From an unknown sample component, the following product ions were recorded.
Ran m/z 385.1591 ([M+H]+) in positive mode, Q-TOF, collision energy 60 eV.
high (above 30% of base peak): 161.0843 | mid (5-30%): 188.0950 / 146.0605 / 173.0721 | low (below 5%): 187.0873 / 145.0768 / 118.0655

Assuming [M+H]+, what neutral mass results? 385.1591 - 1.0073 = 384.1518 Da.
Taking C21H24N2O3S from the 109 candidates at 10 ppm (+2.8 ppm error, RDBE 11).
Breaking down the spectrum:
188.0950 C11H12N2O+, loss of C10H13O2S
187.0873 C11H11N2O+, loss of C10H14O2S
173.0721 C10H9N2O+, loss of C11H16O2S
146.0605 C9H8NO+, loss of C12H17NO2S
145.0768 C9H9N2+, loss of C12H16O3S
The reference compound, CCc1cc(=O)c2cc(NS(=O)(=O)c3ccc(CC(C)C)cc3)ccc2[nH]1, has the formula C21H24N2O3S.
